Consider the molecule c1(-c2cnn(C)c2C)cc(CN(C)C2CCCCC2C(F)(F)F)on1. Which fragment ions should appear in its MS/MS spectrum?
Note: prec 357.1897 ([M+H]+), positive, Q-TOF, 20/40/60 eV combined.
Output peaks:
big peaks [above 30% of base peak] at m/z 357.190 [C17H24F3N4O+],194.116 [C9H15F3N+].
mid-size peaks [5-30%] at m/z 207.124 [C10H15N4O+],206.117,176.083 [C9H10N3O+],131.067 [C7H9F2+],111.061,109.045 [C7H6F+].
small peaks [below 5%] at m/z 148.088,122.073,91.055.
